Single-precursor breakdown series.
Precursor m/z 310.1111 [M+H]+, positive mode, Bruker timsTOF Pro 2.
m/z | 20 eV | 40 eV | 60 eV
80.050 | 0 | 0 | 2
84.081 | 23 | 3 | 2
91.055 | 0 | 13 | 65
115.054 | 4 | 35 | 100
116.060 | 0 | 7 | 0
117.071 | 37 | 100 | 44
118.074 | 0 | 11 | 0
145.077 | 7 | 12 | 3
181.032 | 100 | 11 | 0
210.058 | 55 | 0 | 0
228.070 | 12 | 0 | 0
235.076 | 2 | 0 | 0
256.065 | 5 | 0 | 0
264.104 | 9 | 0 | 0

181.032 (C9H9O2S+) is most intense at low collision energy but is overtaken by 115.054 (C9H7+) at high collision energy.
Question: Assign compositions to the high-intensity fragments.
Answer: 228.070 C10H14NO3S+, 210.058 C10H12NO2S+, 181.032 C9H9O2S+, 117.071 C9H9+, 115.054 C9H7+, 91.055 C7H7+, 84.081 C5H10N+
Question: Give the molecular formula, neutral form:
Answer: C15H19NO4S
Question: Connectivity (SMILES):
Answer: O=C(O)CN(C1CCC1)S(=O)(=O)c1ccc2c(c1)CCC2
Question: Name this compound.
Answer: 2-(N-cyclobutyl-2,3-dihydro-1H-indene-5-sulfonamido)acetic acid
